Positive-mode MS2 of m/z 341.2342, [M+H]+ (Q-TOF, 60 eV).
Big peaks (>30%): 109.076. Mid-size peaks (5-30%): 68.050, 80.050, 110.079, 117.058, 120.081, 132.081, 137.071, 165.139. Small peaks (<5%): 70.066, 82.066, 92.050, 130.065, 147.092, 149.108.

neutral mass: 340.2263
diagnostic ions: 70.066 = pyrrolinium (proline/pyrrolidine immonium)
formula: C20H28N4O
smiles: C(C(C)C)n1nc(C)c(CC(=O)N2CCCC2c2ccccn2)c1C
